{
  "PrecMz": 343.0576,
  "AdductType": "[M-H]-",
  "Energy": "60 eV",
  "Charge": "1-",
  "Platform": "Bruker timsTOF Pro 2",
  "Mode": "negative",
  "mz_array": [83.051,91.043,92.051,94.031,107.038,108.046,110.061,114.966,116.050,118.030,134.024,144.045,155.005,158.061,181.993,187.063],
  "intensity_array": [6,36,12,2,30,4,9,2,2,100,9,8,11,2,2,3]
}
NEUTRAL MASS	344.0642
PRECURSOR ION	C14H13F2N2O4S-
FRAGMENTS	134.024 C7H4NO2-; 118.030 C7H4NO-; 110.061 C6H8NO-; 107.038 C6H5NO-; 92.051 C6H6N-
FORMULA	C14H14F2N2O4S
RDBE	8
GROUPS	amide, benzene ring
SMILES	Cc1noc(C)c1CC(=O)Nc1ccc(S(=O)(=O)C(F)F)cc1
NAME	N-(4-difluoromethanesulfonylphenyl)-2-(3,5-dimethyl-1,2-oxazol-4-yl)acetamide
